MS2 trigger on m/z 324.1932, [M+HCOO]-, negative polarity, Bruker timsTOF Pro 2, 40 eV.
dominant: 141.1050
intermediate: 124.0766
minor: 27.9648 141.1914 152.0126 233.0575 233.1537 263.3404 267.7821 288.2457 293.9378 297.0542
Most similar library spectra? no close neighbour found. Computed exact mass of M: 279.1947. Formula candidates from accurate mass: C15H25N3O2 (+1.1 ppm), C13H30NO3P (-4.8 ppm), C14H30ClNO2 (-5.4 ppm); 8 CHNOPSFCl formulas within 10 ppm. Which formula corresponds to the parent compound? C15H25N3O2. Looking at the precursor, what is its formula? C16H26N3O4-. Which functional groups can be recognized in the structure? urea. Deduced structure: CCc1noc(CC)c1CNC(=O)NC1CCCC1C. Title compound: 3-[(3,5-diethyl-1,2-oxazol-4-yl)methyl]-1-(2-methylcyclopentyl)urea.
